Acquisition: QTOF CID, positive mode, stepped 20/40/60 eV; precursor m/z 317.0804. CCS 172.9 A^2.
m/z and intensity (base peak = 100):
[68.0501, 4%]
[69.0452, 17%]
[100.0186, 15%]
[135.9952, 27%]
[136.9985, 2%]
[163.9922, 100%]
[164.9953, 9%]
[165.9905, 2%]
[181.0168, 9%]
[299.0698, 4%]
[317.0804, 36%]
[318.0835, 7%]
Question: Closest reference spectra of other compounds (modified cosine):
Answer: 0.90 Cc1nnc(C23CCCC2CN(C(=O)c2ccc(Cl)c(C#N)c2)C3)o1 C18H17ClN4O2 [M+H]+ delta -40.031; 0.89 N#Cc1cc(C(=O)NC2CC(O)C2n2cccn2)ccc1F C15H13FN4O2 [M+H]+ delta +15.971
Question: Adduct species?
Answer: [M+H]+
Question: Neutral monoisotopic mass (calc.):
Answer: 316.0727
Question: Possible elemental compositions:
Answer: C15H13ClN4O2 (+1.3 ppm), C11H6F2N10 (-4.3 ppm), C10H13FN6O3S (-7.2 ppm), C16H16N2OS2 (+8.6 ppm); 78 CHNOPSFCl formulas within 10 ppm
Question: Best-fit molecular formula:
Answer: C15H13ClN4O2
Question: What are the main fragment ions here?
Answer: 299.0698 C15H12ClN4O+, 181.0168 C8H6ClN2O+, 135.9952 C7H3ClN+, 100.0186 C7H2N+, 69.0452 C3H5N2+
Question: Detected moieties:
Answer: amide, alcohol, nitrile, benzene ring, pyrazole, aryl chloride
Question: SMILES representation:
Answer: N#Cc1ccc(Cl)c(C(=O)NC2CC(O)C2n2cccn2)c1
Question: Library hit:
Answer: 2-chloro-5-cyano-N-[(1S,2R,3R)-3-hydroxy-2-(1H-pyrazol-1-yl)cyclobutyl]benzamide
